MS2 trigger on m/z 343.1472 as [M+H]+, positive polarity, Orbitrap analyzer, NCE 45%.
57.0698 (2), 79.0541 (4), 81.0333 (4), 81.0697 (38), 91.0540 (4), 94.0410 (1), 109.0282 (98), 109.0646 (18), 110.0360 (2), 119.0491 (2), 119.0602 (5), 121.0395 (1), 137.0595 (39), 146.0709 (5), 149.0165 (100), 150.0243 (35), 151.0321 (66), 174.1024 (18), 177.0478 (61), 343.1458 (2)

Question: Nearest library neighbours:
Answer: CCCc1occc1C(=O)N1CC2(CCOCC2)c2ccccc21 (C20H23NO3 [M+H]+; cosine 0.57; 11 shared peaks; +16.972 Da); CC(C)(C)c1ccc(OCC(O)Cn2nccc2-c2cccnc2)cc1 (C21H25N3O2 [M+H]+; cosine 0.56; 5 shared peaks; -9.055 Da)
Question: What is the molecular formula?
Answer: C19H22N2O2S
Question: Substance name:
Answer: 4-(2-benzimidazol-2-ylthioethoxy)-1-(methylpropoxy)benzene
Question: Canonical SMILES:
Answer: CCC(C)Oc1ccc(OCCSc2nc3ccccc3[nH]2)cc1
